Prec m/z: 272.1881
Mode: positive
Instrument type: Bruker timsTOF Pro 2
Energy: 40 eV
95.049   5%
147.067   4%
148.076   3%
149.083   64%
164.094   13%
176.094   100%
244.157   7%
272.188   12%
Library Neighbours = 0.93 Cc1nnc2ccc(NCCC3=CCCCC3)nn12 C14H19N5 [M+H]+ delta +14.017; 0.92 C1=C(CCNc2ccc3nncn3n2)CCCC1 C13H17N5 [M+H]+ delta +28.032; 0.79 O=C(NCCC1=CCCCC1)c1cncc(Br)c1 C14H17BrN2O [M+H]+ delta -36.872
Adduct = [M+H]+
Formula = C15H21N5
Fragments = 244.157 C13H18N5+, 176.094 C8H10N5+, 164.094 C7H10N5+, 149.083 C7H9N4+, 147.067 C7H7N4+
Neutral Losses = C2H4 (ethylene) to 244.157
Smiles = CCc1nnc2ccc(NCCC3=CCCCC3)nn12
